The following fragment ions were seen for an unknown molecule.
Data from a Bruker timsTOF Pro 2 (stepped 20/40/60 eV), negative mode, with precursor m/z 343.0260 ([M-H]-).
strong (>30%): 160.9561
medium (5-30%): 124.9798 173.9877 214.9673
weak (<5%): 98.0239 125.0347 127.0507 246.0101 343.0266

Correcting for [M-H]-, the parent compound comes out at 343.0260 + 1.0073 = 344.0333 Da.
Note: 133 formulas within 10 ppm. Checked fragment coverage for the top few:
C14H14Cl2N2O4 +0.6 ppm, 100%
C9H11ClF2N4O6 -0.7 ppm, 100%
C13H14ClN2O5P +1.1 ppm, 100%
Tied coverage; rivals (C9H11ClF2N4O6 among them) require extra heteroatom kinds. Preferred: C14H14Cl2N2O4, +0.6 ppm, RDBE 8.
Main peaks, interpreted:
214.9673 C9H5Cl2O2-, loss of C5H8N2O2
173.9877 C7H6Cl2N-, loss of C7H7NO4
160.9561 C6H3Cl2O-, loss of C8H10N2O3
127.0507 C5H7N2O2-, loss of C9H6Cl2O2
125.0347 C5H5N2O2-, loss of C9H8Cl2O2
124.9798 C6H2ClO-, loss of C8H11ClN2O3
Parts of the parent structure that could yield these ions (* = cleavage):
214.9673 *C(=O)C(C)Oc1ccc(Cl)c(Cl)c1
160.9561 *Oc1ccc(Cl)c(Cl)c1
127.0507 *N1CC2(CNC(=O)O2)C1
125.0347 *N1CC2(CNC(=O)O2)C1
The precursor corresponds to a C14H14Cl2N2O4 species with structure CC(Oc1ccc(Cl)c(Cl)c1)C(=O)N1CC2(CNC(=O)O2)C1.
